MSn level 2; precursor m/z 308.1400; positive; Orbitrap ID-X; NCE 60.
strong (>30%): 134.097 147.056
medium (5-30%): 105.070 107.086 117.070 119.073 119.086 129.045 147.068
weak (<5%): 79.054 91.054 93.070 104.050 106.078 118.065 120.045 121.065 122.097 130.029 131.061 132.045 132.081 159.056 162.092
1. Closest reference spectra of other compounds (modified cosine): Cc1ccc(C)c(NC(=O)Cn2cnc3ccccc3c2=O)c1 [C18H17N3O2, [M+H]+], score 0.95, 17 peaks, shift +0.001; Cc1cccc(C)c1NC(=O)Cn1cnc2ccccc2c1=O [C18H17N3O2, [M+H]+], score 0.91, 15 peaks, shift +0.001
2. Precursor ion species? [M+H]+
3. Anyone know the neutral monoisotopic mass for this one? 307.1321
4. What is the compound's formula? C18H17N3O2
5. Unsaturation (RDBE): 12
6. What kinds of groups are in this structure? amide; benzene ring; pyrimidine
7. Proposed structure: Cc1cc(C)cc(NC(=O)Cn2cnc3ccccc3c2=O)c1
